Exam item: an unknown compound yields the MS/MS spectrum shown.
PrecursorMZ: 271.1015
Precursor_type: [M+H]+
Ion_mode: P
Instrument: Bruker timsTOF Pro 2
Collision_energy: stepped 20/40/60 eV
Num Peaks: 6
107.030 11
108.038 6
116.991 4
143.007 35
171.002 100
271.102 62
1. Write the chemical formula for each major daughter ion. 171.002 C8H5ClFO+; 143.007 C7H5ClF+; 108.038 C7H5F+; 107.030 C7H4F+
2. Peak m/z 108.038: C7H5F+
3. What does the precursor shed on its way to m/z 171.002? C5H12N2
4. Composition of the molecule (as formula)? C13H16ClFN2O
5. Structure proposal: Cc1cc(C(=O)N(C)C2CCNC2)c(Cl)cc1F
